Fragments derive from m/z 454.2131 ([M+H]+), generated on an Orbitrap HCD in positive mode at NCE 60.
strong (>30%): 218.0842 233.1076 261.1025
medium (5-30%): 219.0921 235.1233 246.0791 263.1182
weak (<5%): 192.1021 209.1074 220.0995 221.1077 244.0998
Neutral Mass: 453.2052
Precursor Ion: C28H28N3O3+
Fragments: 263.1182 C17H15N2O+, 261.1025 C17H13N2O+, 235.1233 C16H15N2+, 233.1076 C16H13N2+, 218.0842 C15H10N2+
Formula: C28H27N3O3
Rdbe: 17
Class: Organoheterocyclic compounds > Pyrroles > Substituted pyrroles
Groups: amide, methoxy, benzene ring, pyridine
Name: SIS3 free base
Smiles: N1(C(=O)C=Cc2c(-c3ccccc3)n(C)c3ncccc23)CCc2cc(OC)c(OC)cc2C1
